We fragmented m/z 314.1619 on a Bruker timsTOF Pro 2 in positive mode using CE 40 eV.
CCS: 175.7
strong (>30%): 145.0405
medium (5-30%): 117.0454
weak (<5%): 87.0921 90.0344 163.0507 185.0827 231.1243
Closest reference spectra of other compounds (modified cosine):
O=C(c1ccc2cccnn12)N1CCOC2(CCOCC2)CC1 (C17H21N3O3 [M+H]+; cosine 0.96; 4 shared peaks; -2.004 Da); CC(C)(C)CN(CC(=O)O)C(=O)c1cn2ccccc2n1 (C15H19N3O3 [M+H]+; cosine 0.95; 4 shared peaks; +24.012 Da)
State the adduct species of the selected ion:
[M+H]+
Anyone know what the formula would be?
C16H19N5O2
Proposed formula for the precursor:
C16H20N5O2+
Annotate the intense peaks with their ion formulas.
145.0405 C8H5N2O+; 117.0454 C7H5N2+
Compound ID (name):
1-[1-(1H-1,3-benzodiazole-4-carbonyl)pyrrolidin-3-yl]-3-cyclopropylurea
Any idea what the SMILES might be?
O=C(NC1CC1)NC1CCN(C(=O)c2cccc3[nH]cnc23)C1
